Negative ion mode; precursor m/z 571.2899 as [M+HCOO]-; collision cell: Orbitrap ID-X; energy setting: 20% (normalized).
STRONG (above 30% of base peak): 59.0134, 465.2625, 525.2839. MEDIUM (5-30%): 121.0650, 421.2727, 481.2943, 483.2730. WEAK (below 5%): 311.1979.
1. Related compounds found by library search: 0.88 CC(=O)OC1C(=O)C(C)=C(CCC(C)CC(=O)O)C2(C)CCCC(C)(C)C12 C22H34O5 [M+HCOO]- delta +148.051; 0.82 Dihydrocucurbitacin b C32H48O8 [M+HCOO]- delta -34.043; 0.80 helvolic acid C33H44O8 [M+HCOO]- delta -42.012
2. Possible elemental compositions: C23H34F4N10 (+2.5 ppm), C31H42O7 (-2.6 ppm), C19H39F5N6O5 (+2.8 ppm), C24H48ClN2O6P (-4.1 ppm); 102 CHNOPSFCl formulas within 5 ppm
3. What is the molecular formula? C31H42O7
4. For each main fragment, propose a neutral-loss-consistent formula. 525.2839 C31H41O7-, 481.2943 C30H41O5-, 465.2625 C29H37O5-, 421.2727 C28H37O3-, 59.0134 C2H3O2-
5. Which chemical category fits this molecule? Steroids and steroid derivatives / Steroid esters
6. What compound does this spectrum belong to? Helvolinic acid
7. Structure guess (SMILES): CC(=O)OC1CC2(C)C(CCC3C4(C)C=CC(=O)C(C)C4C(O)C(=O)C32C)C1=C(CCC=C(C)C)C(=O)O
8. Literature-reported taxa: Chaetomidium setosum, Cephalosporium caerulens
